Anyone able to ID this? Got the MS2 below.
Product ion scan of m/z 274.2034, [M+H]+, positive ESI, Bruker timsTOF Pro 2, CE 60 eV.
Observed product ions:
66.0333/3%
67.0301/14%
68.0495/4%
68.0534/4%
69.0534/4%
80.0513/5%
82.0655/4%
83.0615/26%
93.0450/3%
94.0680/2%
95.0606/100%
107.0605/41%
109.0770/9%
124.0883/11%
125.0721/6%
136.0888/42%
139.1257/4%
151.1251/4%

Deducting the [M+H]+ adduct from the precursor gives 274.2034 - 1.0073 = 273.1961 Da.
At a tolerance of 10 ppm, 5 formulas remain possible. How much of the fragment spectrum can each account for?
C12H24FN5O -1.3 ppm, 67%
C15H23N5 +2.8 ppm, 96%
C14H28ClN3 -3.9 ppm, 13%
C14H27NO4 +7.7 ppm, 17%
C12H27N5S -9.5 ppm, 66%
Going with C15H23N5 here - most fragments fit it, +2.8 ppm off, RDBE 7.
So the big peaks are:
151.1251 C9H15N2+, loss of C6H9N3
139.1257 C8H15N2+, loss of C7H9N3
136.0888 C7H10N3+, loss of C8H14N2
124.0883 C6H10N3+, loss of C9H14N2
109.0770 C6H9N2+, loss of C9H15N3
107.0605 C6H7N2+, loss of C9H17N3
95.0606 C5H7N2+, loss of C10H17N3
83.0615 C4H7N2+, loss of C11H17N3
80.0513 C5H6N+, loss of C10H18N4
Confirmed: CCCCn1cc(CNc2nc(C)cc(C)n2)c(C)n1 (C15H23N5).
